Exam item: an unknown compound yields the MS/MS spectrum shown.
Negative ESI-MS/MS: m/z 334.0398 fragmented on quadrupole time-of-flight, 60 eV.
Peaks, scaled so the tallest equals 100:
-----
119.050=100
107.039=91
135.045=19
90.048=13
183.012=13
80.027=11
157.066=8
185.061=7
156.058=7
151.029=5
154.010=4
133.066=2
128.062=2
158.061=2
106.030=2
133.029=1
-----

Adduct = [M-H]-
Neutral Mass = 335.0464
Precursor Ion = C15H12NO6S-
Fragments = 119.050 C8H7O-, 107.039 C6H5NO-, 90.048 C7H6-
Formula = C15H13NO6S
Rdbe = 10
Groups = carboxylic acid; phenol; aniline nitrogen; sulfonamide; benzene ring
Smiles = O=C(O)c1ccc(NS(=O)(=O)c2ccc3c(c2)COC3)cc1O
Name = 4-(1,3-dihydro-2-benzofuran-5-sulfonamido)-2-hydroxybenzoic acid
